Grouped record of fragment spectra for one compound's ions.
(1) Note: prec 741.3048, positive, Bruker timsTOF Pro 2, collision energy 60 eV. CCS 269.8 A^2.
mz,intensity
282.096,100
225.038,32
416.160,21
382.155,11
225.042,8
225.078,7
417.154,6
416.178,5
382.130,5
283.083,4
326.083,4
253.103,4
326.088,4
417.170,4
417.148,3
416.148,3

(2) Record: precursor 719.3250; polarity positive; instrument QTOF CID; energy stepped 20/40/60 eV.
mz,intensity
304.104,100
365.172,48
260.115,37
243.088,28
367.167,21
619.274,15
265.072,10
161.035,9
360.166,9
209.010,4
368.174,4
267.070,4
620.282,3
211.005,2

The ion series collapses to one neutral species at 359.1578 from 741.3048 as [2M+Na]+; 359.1589 from 719.3250 as [2M+H]+.
Which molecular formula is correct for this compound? C17H21N5O4. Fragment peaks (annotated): from the [2M+Na]+ precursor, 326.088 C15H12N5O4+; 282.096 C12H13N5NaO2+; 225.078 C12H9N4O+. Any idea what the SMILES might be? CC(C)(C)OC(=O)NC(C)(C)c1noc(-c2cccc3[nH]c(=O)[nH]c23)n1. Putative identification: tert-butyl N-{2-[5-(2-oxo-2,3-dihydro-1H-1,3-benzodiazol-4-yl)-1,2,4-oxadiazol-3-yl]propan-2-yl}carbamate.
